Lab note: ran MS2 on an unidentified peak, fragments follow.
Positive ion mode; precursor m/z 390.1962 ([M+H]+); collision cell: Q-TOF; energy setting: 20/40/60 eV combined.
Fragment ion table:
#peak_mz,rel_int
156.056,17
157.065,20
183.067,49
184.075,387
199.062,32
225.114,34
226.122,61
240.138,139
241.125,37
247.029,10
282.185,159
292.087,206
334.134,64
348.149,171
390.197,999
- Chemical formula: C19H27N5O2S
- Structure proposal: CCCCn1c(-c2cnn(C(C)C)c2)nc2cc(S(=O)(=O)N(C)C)ccc21
